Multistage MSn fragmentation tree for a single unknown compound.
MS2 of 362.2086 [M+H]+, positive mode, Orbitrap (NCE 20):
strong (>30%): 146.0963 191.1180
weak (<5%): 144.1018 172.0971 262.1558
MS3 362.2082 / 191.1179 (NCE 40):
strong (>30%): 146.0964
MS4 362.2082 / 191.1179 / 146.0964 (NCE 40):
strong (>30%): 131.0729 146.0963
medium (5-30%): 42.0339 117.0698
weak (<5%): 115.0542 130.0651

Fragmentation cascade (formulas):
C19H28N3O4+, minus C8H13NO3 gives C11H15N2O+, minus CH3NO gives C10H12N+
1. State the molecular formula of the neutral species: C19H27N3O4
2. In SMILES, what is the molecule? CC(NC(=O)C(O)C(C)C)C(=O)NC1C(=O)N(C)CCc2ccccc21
3. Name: Semagacestat
